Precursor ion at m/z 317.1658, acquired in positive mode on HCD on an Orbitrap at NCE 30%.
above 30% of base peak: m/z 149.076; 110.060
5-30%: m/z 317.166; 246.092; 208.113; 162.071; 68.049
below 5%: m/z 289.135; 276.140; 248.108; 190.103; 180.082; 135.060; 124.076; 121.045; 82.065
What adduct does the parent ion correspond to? [M+H]+. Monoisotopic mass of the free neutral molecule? 316.1587. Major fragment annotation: 208.113 C12H15FNO+; 149.076 C10H10F+; 110.060 C6H8NO+. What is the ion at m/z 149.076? C10H10F+. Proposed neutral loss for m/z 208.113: C6H7NO. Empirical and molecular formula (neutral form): C18H21FN2O2. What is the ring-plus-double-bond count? 9. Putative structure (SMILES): o1nc(C)c(CN(C)C(=O)C2(c3cccc(F)c3)CCC2)c1C.
